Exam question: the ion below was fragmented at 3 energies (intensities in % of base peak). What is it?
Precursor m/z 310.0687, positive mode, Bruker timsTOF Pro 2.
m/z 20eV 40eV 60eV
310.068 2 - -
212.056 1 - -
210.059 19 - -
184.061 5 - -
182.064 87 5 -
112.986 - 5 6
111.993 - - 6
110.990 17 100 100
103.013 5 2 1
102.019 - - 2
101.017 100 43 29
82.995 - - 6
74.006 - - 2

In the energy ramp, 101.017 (C3H5N2S+) starts as the base peak and 110.990 (C5H3OS+) ends as it.
1. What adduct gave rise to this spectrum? [M+H]+
2. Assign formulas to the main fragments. 210.059 C10H12NO2S+, 182.064 C9H12NOS+, 110.990 C5H3OS+, 101.017 C3H5N2S+
3. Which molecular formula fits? C13H15N3O2S2
4. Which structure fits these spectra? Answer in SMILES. CC(C)C(NC(=O)c1cccs1)C(=O)Nc1nccs1
